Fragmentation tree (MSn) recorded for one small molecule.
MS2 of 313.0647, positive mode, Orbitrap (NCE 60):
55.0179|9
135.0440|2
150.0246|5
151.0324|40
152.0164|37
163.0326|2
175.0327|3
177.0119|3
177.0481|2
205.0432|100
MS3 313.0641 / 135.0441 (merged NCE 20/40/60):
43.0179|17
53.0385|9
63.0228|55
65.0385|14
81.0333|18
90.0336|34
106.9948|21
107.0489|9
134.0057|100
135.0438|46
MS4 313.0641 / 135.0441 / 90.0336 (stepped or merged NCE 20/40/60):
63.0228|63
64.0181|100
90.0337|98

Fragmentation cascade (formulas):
C16H13N2O3S+, minus C8H6N2OS gives C8H7O2+
{"adduct": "[M+H]+", "formula": "C16H12N2O3S", "smiles": "O=C(Nc1ccc2ncsc2c1)C1COc2ccccc2O1"}
